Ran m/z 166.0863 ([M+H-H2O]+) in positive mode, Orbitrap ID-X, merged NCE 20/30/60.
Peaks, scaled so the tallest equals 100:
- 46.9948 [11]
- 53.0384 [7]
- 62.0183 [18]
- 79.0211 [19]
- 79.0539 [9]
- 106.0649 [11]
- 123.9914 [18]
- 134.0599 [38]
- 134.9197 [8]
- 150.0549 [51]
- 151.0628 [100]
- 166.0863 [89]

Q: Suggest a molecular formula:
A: C9H13NO3
Q: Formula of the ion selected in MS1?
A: C9H12NO2+
Q: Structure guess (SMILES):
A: O=C(O)C1(C(=O)NC2CC2)CCC1
Q: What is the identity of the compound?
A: 1-(cyclopropylcarbamoyl)cyclobutane-1-carboxylic acid
